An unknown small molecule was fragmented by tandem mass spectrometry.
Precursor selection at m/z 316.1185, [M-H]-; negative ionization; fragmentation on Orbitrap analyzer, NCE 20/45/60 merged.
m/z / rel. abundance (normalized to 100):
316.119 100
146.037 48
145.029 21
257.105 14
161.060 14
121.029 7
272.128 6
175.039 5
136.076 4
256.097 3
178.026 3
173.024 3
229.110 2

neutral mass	317.1263
precursor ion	C17H18NO5-
fragments	257.105 C15H15NO3-, 146.037 C9H6O2-, 145.029 C9H5O2-
formula	C17H19NO5
rdbe	9
groups	carboxylic acid; amide; methoxy; benzene ring; piperidine
smiles	COc1ccc2c(c1)C=C(C(=O)N1CCC(C(=O)O)CC1)CO2
